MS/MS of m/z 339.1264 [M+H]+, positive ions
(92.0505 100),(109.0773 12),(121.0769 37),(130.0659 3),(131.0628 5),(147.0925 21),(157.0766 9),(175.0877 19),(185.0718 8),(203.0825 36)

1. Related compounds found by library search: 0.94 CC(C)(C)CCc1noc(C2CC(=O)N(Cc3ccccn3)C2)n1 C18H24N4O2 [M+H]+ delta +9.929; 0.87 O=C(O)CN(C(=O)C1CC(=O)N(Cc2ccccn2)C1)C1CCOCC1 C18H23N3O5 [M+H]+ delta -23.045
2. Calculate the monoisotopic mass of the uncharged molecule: 338.1179
3. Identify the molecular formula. C18H15FN4O2
4. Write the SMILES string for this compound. O=C1CC(c2nc(-c3ccc(F)cc3)no2)CN1Cc1ccccn1
5. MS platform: Bruker timsTOF Pro 2
6. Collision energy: 40 eV
